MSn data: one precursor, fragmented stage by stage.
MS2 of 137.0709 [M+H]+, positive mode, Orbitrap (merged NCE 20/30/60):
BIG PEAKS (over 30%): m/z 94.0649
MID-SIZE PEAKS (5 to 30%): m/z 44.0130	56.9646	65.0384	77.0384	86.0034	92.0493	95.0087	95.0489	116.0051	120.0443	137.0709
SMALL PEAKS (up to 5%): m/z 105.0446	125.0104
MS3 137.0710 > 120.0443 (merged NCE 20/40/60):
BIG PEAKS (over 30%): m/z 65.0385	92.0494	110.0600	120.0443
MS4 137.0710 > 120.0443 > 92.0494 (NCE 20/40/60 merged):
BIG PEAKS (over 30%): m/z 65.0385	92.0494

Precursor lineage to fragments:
C7H9N2O+ -(H3N)-> C7H6NO+ -(CO)-> C6H6N+
- What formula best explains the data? C7H8N2O
- Any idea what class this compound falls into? Benzene and substituted derivatives / Aniline and substituted anilines
- Which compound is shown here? 3-aminobenzamide
- Can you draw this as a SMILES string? c1cc(N)cc(C(N)=O)c1
